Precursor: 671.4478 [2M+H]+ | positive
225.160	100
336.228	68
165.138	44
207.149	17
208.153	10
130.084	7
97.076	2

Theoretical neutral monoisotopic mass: 335.2209. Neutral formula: C18H29N3O3. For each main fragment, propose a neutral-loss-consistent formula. 336.228 C18H30N3O3+; 207.149 C12H19N2O+; 165.138 C10H17N2+. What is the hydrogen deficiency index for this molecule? 6. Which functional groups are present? carboxylic acid; amide; piperidine; pyrazole. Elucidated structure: Cc1nn(CC(C)C)c(C)c1CCC(=O)N1CCCCC1C(=O)O. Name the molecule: 1-{3-[3,5-dimethyl-1-(2-methylpropyl)-1H-pyrazol-4-yl]propanoyl}piperidine-2-carboxylic acid. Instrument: Bruker timsTOF Pro 2. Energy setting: 60 eV. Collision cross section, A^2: 252.4.
